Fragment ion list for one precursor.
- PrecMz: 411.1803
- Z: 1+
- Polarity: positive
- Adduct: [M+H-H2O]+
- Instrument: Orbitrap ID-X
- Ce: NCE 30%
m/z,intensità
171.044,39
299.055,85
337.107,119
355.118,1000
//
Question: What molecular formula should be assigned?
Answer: C24H28O7
Question: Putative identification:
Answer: Garcinone d
Question: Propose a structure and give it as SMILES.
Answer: C(CC(C)(C)O)c1c(OC)c(O)cc2oc3cc(O)c(CC=C(C)C)c(O)c3c(=O)c12
Question: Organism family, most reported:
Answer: Clusiaceae
